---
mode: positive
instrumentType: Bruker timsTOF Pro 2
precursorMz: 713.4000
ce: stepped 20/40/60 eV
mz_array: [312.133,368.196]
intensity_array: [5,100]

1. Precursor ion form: [2M+Na]+
2. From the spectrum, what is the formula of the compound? C19H27N3O3
3. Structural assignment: CCOc1ccc(OCC)c(NC(=O)c2cnn(C(C)(C)C)c2C)c1
